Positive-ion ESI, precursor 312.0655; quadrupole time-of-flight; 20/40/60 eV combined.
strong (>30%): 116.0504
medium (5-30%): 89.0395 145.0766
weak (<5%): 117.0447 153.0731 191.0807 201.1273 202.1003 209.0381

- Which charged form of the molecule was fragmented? [M+H]+
- Deduce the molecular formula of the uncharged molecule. C12H13N3O5S
- Structure, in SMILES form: N#Cc1ccc(CS(=O)(=O)NCC(=O)NCC(=O)O)cc1
